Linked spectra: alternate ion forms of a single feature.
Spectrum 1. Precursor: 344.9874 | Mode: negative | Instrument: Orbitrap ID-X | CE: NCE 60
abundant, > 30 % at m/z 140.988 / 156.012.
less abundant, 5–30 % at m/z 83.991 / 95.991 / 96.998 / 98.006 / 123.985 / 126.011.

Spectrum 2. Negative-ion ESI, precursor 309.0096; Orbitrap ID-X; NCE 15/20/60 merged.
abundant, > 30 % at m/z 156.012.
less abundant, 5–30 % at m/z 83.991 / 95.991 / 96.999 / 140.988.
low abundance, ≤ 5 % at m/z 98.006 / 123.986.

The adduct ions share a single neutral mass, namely 310.0180 from 344.9874 as [M+Cl]-; 310.0169 from 309.0096 as [M-H]-.
{"formula": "C13H11ClN2O3S", "fragments": "from the [M-H]- precursor, 96.999 C4H3NS-; 95.991 C4H2NS-", "name": "methyl 3-{[(4-chloroanilino)carbonyl]amino}-2-thiophenecarboxylate", "smiles": "COC(=O)c1sccc1NC(=O)Nc1ccc(Cl)cc1"}
